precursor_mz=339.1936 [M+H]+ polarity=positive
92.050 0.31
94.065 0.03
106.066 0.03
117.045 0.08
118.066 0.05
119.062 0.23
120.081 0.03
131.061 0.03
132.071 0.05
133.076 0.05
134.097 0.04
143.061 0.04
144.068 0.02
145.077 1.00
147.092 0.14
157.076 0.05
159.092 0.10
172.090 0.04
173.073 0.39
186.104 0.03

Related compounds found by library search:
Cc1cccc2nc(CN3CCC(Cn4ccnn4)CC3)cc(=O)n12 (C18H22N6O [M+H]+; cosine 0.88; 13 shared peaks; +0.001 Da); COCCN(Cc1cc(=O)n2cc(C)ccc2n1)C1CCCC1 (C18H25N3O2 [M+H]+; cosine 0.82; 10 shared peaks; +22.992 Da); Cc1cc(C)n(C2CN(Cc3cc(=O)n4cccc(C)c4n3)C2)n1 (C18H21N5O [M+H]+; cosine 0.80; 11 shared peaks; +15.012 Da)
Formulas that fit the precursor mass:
C18H22N6O (+2.4 ppm), C17H32ClFOS (+5.0 ppm), C22H26O3 (-5.5 ppm), C17H29F3OS (-8.3 ppm); 35 CHNOPSFCl formulas within 10 ppm
From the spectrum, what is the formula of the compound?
C18H22N6O
For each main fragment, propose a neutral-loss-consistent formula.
173.073 C10H9N2O+; 145.077 C9H9N2+; 119.062 C7H7N2+
Give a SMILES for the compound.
Cc1cccc2nc(CN3CCCC(Cn4ccnn4)C3)cc(=O)n12
MS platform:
Bruker timsTOF Pro 2
Collision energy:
60 eV
Collision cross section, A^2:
176.0
